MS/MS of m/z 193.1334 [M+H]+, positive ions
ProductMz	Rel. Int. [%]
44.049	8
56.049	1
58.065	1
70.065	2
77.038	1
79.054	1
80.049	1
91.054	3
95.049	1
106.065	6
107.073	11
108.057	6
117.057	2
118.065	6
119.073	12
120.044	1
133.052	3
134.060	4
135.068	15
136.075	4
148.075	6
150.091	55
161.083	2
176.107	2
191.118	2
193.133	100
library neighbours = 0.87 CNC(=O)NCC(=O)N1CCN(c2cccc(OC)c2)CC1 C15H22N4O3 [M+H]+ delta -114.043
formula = C11H16N2O
precursor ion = C11H17N2O+
smiles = COc1cccc(N2CCNCC2)c1
name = 1-(3-Methoxyphenyl)piperazine
instrument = Orbitrap ID-X
collision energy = merged NCE 20/45/60
